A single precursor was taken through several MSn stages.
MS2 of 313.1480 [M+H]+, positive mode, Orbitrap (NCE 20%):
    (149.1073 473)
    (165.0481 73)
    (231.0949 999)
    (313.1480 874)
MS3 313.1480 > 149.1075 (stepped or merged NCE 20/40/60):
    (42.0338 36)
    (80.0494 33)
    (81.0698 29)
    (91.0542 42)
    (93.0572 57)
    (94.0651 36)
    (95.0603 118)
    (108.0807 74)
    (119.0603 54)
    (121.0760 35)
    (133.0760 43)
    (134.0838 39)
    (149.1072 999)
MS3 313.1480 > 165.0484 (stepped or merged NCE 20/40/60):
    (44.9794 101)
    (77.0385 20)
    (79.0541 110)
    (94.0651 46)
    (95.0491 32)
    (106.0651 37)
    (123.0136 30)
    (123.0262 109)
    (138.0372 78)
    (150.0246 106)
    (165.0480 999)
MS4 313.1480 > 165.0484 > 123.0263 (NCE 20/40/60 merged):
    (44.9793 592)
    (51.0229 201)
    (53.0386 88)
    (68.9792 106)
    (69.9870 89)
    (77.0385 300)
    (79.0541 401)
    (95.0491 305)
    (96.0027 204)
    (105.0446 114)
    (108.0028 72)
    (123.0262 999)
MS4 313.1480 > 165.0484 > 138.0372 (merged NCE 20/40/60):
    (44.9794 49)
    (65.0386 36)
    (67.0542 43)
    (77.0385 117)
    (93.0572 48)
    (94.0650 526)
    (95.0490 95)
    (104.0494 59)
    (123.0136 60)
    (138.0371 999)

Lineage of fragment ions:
C17H21N4S+ -(C8H8N2S)-> C9H13N2+
C17H21N4S+ -(C9H12N2)-> C8H9N2S+ -(CH2N2)-> C7H7S+
C17H21N4S+ -(C9H12N2)-> C8H9N2S+ -(CHN)-> C7H8NS+
{"formula": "C17H20N4S", "smiles": "n1cc(C2CCCCN2c2nc3c(C)cccc3s2)cn1C"}
